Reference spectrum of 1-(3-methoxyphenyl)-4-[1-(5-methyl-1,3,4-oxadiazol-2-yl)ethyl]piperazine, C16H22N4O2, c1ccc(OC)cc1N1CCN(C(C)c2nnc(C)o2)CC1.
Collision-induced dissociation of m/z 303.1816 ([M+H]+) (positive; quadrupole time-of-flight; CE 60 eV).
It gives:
strong (>30%): 77.039 84.081 107.049 134.060 162.091 190.110
medium (5-30%): 92.026 118.065 147.066 148.076 150.091 160.072 175.087 189.103
